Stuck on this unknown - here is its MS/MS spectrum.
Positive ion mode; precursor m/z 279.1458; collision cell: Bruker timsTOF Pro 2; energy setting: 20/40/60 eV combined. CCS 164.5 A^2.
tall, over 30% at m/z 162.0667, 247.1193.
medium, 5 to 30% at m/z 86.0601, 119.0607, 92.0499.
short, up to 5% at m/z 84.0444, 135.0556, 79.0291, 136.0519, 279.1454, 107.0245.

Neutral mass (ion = [M+H]+): 279.1458 - 1.0073 = 278.1385 Da.
With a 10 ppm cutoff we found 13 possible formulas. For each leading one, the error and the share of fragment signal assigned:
C10H19FN4O4 -1.8 ppm, 11%
C13H18N4O3 +2.3 ppm, 100%
C11H23N2O4P -3.7 ppm, 10%
C13H26O2S2 +4.0 ppm, 20%
C8H19ClN8O +5.4 ppm, 30%
Chosen: C13H18N4O3. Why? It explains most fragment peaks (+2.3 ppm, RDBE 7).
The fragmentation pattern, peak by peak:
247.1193 C12H15N4O2+, loss of methanol (CH4O)
162.0667 C8H8N3O+, loss of C5H11NO2
119.0607 C7H7N2+, loss of C6H12N2O3
86.0601 C4H8NO+, loss of C9H11N3O2
84.0444 C4H6NO+, loss of C9H13N3O2
The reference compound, COC1CN(C(=O)Nc2ccc(C3CC3)nn2)CCO1, has the formula C13H18N4O3.
